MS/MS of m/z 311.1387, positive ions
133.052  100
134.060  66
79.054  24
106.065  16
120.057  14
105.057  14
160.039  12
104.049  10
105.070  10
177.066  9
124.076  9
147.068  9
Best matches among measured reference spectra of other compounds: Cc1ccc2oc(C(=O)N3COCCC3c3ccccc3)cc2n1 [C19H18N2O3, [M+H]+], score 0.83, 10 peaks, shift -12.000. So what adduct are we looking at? [M+H]+. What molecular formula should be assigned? C18H18N2O3. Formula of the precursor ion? C18H19N2O3+. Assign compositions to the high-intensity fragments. 134.060 C8H8NO+, 133.052 C8H7NO+, 79.054 C6H7+. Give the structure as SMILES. COc1ccc(CCNC(=O)c2cc3nc(C)ccc3o2)cc1. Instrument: Orbitrap ID-X. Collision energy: 60% (normalized).
